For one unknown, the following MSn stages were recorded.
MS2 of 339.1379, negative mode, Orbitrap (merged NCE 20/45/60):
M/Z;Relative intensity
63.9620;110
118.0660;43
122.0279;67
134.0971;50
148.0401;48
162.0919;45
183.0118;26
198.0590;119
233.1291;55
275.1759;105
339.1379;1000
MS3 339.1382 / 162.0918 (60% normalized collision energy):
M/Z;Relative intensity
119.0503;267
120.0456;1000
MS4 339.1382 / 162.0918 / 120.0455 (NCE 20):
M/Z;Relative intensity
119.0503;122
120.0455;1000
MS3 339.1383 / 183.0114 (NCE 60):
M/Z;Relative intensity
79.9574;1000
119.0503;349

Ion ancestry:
C16H23N2O4S-, minus C6H11NO3S gives C10H12NO-, minus C3H6 gives C7H6NO-
How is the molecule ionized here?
[M-H]-
Give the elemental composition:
C16H24N2O4S
Top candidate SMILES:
CC(C)NS(=O)(=O)c1ccc(C(=O)N2CCC(C)C(O)C2)cc1
Putative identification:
4-(3-hydroxy-4-methylpiperidine-1-carbonyl)-N-(propan-2-yl)benzene-1-sulfonamide
